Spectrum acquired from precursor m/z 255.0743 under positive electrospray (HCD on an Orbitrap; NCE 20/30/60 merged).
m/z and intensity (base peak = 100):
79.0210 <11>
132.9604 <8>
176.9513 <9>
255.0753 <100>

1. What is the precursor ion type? [M+Na]+
2. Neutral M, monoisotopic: 232.0848
3. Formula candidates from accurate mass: C12H12N2O3 (+1.2 ppm), C10H14F2N2S (+2.2 ppm), C8H16F3O2P (+4.6 ppm), C7H13ClN6O (+4.9 ppm); 7 CHNOPSFCl formulas within 5 ppm
4. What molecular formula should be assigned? C12H12N2O3
